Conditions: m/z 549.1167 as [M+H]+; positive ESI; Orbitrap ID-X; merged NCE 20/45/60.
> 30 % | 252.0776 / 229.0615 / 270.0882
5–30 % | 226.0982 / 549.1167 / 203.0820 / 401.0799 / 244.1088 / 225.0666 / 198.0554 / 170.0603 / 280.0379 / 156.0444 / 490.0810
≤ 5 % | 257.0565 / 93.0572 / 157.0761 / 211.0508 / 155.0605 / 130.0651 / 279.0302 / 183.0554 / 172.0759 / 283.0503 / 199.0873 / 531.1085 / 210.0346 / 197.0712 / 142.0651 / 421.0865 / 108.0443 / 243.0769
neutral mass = 548.1095
formula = C23H16F8N4O3
precursor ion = C23H17F8N4O3+
rdbe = 14
name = APS6-45
smiles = CNC(=O)c1cc(Oc2ccc(NC(=O)Nc3cc(C(F)(C(F)(F)F)C(F)(F)F)ccc3F)cc2)ccn1
